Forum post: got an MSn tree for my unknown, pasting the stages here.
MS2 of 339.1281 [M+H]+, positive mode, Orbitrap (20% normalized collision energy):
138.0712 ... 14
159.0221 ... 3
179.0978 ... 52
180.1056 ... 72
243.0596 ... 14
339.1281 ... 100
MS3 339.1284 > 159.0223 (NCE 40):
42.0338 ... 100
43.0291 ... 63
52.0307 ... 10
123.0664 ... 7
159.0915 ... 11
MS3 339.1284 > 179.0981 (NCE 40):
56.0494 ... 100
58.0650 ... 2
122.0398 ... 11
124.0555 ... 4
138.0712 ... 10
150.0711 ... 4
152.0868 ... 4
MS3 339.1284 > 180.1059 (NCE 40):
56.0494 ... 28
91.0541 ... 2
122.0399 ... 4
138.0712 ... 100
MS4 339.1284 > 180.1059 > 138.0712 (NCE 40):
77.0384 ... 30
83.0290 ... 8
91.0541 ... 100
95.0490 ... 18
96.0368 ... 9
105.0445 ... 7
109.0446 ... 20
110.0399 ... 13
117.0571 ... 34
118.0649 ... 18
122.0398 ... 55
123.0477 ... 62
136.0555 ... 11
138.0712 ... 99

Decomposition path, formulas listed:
C15H20FN4O2S+ -(C10H13FN2)-> C5H7N2O2S+
C15H20FN4O2S+ -(C5H8N2O2S)-> C10H12FN2+
FORMULA: C15H19FN4O2S
SMILES: Cc1nn(C)cc1S(=O)(=O)N1CCN(c2ccccc2F)CC1
